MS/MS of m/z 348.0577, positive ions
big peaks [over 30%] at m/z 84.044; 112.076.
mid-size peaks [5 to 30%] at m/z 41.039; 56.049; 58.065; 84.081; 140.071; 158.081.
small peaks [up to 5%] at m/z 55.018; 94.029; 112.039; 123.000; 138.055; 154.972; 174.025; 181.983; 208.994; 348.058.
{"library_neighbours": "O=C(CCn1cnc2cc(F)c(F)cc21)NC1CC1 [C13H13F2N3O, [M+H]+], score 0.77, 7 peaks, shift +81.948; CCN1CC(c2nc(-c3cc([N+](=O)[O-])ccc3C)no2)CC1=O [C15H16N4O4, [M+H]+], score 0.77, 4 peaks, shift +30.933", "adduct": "[M+H]+", "neutral_mass": "347.0495", "formula": "C16H14ClN3O2S", "fragments": "112.076 C6H10NO+, 84.081 C5H10N+, 84.044 C4H6NO+, 58.065 C3H8N+, 56.049 C3H6N+, 41.039 C3H5+", "groups": "lactam; benzene ring; thiophene; aryl chloride", "name": "4-[3-(3-chloro-1-benzothiophen-2-yl)-1,2,4-oxadiazol-5-yl]-1-ethylpyrrolidin-2-one", "smiles": "O=C1CC(c2nc(-c3sc4ccccc4c3Cl)no2)CN1CC", "instrument": "Orbitrap ID-X, MSn scans merged into one pseudo-MS2", "collision_energy": "stepped or merged NCE 20/30/40/60"}
